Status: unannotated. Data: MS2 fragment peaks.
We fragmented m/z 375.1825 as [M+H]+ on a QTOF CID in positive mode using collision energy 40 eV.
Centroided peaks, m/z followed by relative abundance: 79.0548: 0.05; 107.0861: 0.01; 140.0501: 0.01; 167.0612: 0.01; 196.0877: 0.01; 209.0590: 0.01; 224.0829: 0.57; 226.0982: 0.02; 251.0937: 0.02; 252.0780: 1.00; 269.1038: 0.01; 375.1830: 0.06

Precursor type [M+H]+; M(neutral) = 375.1825 - 1.0073 = 374.1752 Da.
81 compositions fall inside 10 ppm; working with C22H22N4O2 (+2.5 ppm; RDBE 14).
Major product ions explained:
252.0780 C14H10N3O2+, loss of C8H13N
224.0829 C13H10N3O+, loss of C9H13NO
79.0548 C6H7+, loss of C16H16N4O2
Structural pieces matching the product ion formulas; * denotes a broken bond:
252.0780 *C(=O)c1cccc(-c2cnc3[nH]c(=O)n(C)c3c2)c1
224.0829 *c1cccc(-c2cnc3[nH]c(=O)n(C)c3c2)c1
79.0548 *c1cccc(*)c1
We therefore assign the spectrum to Cn1c(=O)[nH]c2ncc(-c3cccc(C(=O)N4CC5C6CCC(C6)C54)c3)cc21, a compound of formula C22H22N4O2.
